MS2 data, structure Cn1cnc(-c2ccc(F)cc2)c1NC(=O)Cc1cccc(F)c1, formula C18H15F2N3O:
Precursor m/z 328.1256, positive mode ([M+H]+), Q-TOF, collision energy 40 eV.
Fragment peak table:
big peaks, over 30%: 109.045 [C7H6F+], 134.041 [C8H5FN+], 191.086, 192.093 [C10H11FN3+], 218.073 [C11H9FN3O+]. mid-size peaks, 5 to 30%: 124.056 [C7H7FN+], 131.061, 136.056 [C8H7FN+], 151.067, 165.083, 190.078 [C10H9FN3+], 328.126 [C18H16F2N3O+]. small peaks, up to 5%: 83.029, 122.040 [C7H5FN+], 123.048 [C7H6FN+], 138.072, 149.051, 150.060, 177.046, 177.070.
